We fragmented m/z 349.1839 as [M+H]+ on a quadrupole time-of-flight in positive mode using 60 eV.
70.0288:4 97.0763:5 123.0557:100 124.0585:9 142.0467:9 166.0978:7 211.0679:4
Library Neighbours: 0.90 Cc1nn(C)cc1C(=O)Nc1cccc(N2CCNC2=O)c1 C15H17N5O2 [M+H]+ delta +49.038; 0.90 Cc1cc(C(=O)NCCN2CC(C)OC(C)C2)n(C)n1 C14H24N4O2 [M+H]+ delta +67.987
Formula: C18H22F2N4O
Precursor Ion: C18H23F2N4O+
Name: 1-(2,4-difluorophenyl)-4-(1,3-dimethyl-1H-pyrazole-5-carbonyl)-5-methyl-1,4-diazepane
Smiles: Cc1cc(C(=O)N2CCN(c3ccc(F)cc3F)CCC2C)n(C)n1
